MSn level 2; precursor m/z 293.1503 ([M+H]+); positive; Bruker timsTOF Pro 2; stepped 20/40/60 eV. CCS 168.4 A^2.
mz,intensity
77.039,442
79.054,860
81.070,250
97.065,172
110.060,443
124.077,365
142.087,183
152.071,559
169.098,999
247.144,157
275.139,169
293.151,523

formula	C15H20N2O4
smiles	Cc1noc(C)c1CCC(=O)NC1CC(C(=O)O)C2CC12
